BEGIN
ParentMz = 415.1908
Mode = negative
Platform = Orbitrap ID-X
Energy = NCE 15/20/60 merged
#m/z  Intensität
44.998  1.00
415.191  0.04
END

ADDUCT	[M+HCOO]-
CANDIDATE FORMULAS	C18H30N2O4S (-0.1 ppm), C19H31FN2S2 (+3.6 ppm), C20H31ClO4 (+4.1 ppm), C11H27FN8O3S (+4.1 ppm), C21H29F3S (-4.3 ppm); 32 CHNOPSFCl formulas within 5 ppm
FORMULA	C18H30N2O4S
SMILES	O=C(CCC1CCCCC1)N1CCN(C(=O)C2CCS(=O)(=O)C2)CC1
